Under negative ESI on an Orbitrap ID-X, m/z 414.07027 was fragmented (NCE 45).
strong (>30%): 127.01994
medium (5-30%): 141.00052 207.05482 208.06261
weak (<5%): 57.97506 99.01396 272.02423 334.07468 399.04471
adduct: [M-H]-
precursor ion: C18H16N5O3S2-
formula: C18H17N5O3S2
rdbe: 13
smiles: CCc1nnc2sc(-c3ccc(OC)c(NS(=O)(=O)c4ccccc4)c3)nn12
